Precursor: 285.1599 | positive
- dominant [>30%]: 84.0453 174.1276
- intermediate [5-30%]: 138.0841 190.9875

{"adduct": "[M+H-H2O]+", "formula": "C17H22N2O3", "fragments": "174.1276 C12H16N+; 84.0453 C4H6NO+", "rdbe": "8", "smiles": "O=C1CCC(C(=O)N2CCC(c3ccccc3CO)CC2)N1", "instrument": "Bruker timsTOF Pro 2", "collision_energy": "40 eV", "ccs": "171.0"}
